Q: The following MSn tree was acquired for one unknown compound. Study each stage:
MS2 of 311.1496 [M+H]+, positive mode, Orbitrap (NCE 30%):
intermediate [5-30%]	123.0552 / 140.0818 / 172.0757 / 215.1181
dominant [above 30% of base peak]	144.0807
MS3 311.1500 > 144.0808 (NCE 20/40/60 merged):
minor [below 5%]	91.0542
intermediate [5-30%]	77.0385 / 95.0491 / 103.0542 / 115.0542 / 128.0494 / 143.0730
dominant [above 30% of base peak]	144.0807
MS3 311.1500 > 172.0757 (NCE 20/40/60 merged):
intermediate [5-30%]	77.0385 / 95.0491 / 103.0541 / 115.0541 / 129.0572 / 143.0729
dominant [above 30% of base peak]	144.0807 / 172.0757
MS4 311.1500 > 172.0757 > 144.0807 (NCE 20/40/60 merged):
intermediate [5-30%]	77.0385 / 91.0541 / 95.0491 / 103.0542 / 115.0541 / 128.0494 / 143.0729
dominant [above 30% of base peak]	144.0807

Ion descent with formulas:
C17H19N4O2+ -(C7H9N3O2)-> C10H10N+
C17H19N4O2+ -(C6H9N3O)-> C11H10NO+ -(CO)-> C10H10N+
FORMULA: C17H18N4O2
SMILES: Cn1cc(CC(=O)NCCn2ncccc2=O)c2ccccc21
